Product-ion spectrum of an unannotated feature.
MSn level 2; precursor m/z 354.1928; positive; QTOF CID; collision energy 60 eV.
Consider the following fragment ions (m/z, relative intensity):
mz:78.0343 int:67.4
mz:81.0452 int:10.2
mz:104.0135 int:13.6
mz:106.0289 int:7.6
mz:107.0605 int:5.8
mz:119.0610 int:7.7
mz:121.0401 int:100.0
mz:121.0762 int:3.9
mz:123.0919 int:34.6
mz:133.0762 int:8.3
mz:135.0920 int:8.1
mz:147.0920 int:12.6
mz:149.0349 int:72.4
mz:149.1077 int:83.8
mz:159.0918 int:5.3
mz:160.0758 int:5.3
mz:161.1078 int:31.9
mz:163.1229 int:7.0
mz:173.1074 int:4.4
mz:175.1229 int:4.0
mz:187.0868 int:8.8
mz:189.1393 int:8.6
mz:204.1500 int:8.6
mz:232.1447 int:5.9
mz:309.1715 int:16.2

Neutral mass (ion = [M+H]+): 354.1928 - 1.0073 = 353.1855 Da.
Only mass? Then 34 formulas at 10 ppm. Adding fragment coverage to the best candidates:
C19H23N5O2 +1.0 ppm, 100%
C16H24FN5O3 -2.2 ppm, 100%
C17H28N3O3P -3.7 ppm, 97%
Coverage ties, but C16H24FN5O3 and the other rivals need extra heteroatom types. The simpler C19H23N5O2 is right (+1.0 ppm; RDBE 11).
Main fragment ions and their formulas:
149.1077 C9H13N2+, loss of C10H11N3O2
149.0349 C7H5N2O2+, loss of C12H19N3
123.0919 C7H11N2+, loss of C12H13N3O2
121.0401 C6H5N2O+, loss of C13H19N3O
78.0343 C5H4N+, loss of C14H20N4O2
Substructure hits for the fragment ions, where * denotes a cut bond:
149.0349 *C(=O)c1ccc(C(N)=O)nc1
123.0919 *c1ncc2n1CCCC2
121.0401 *c1ccc(C(N)=O)nc1
78.0343 *c1ccc(*)nc1
On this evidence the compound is 5-(4-{5H,6H,7H,8H-imidazo[1,5-a]pyridin-3-yl}piperidine-1-carbonyl)pyridine-2-carboxamide (C19H23N5O2), SMILES NC(=O)c1ccc(C(=O)N2CCC(c3ncc4n3CCCC4)CC2)cn1.
